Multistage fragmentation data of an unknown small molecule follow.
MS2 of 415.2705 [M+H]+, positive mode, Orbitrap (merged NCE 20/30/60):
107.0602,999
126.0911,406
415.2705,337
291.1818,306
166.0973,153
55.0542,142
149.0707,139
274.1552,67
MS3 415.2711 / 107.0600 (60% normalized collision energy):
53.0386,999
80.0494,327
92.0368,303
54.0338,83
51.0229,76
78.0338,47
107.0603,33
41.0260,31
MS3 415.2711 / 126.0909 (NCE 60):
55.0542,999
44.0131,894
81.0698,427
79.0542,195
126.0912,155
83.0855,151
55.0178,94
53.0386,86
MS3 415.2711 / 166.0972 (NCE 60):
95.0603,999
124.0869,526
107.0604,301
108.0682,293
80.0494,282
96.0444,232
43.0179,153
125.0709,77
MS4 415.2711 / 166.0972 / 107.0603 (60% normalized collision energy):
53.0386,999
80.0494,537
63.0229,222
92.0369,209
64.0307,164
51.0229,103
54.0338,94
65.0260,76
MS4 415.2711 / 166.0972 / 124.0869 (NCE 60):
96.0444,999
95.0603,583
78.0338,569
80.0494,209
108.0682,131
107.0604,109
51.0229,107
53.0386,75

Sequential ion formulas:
C23H35N4O3+, minus C17H28N2O3 gives C6H7N2+
C23H35N4O3+, minus C16H23N3O2 gives C7H12NO+
C23H35N4O3+, minus C15H23NO2 gives C8H12N3O+, minus C2H5NO gives C6H7N2+
C23H35N4O3+, minus C15H23NO2 gives C8H12N3O+, minus C2H2O gives C6H10N3+
1. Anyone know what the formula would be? C23H34N4O3
2. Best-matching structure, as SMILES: O=C(C)Nc1ccc(CNC(=O)C2CCC(NC(=O)CC3CCCCC3)CC2)cn1
